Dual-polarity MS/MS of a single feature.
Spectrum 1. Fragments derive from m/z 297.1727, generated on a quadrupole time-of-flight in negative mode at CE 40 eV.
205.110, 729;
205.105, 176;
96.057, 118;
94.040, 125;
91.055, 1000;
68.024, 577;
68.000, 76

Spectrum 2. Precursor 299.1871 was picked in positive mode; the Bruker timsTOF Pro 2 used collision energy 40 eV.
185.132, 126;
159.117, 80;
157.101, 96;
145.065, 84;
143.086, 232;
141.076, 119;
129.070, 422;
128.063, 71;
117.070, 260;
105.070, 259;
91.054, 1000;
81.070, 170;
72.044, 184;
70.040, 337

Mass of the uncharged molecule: 298.1800 from 297.1727 as [M-H]-; 298.1798 from 299.1871 as [M+H]+.
formula	C17H22N4O
fragments	from the [M+H]+ precursor, 129.070 C10H9+, 117.070 C9H9+, 105.070 C8H9+, 91.054 C7H7+, 70.040 C2H4N3+
smiles	CC(C(=O)NC1(Cc2ccccc2)CCCC1)n1cncn1
name	N-(1-benzylcyclopentyl)-2-(1H-1,2,4-triazol-1-yl)propanamide
